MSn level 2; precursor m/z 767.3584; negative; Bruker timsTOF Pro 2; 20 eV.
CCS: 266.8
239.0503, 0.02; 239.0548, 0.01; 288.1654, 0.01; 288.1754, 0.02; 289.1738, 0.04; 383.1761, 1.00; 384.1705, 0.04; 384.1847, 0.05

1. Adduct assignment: [2M-H]-
2. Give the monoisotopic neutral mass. 384.1831
3. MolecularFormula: C17H28N4O4S
4. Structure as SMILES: C(NC(=O)N(C)CC(=O)NC(C)(C)C)c1ccc(CS(=O)(=O)NC)cc1
5. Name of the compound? N-tert-butyl-2-{methyl[({4-[(methylsulfamoyl)methyl]phenyl}methyl)carbamoyl]amino}acetamide
